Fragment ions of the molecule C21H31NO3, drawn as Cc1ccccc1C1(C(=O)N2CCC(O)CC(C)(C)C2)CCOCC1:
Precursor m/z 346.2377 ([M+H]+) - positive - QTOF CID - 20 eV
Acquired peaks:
m/z=126.1284, I=123 (C8H16N+); m/z=131.0862, I=99 (C10H11+); m/z=144.1388, I=29 (C8H18NO+); m/z=157.1019, I=39 (C12H13+); m/z=175.1125, I=702 (C12H15O+); m/z=346.2383, I=1000 (C21H32NO3+)
Ion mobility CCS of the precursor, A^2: 177.1
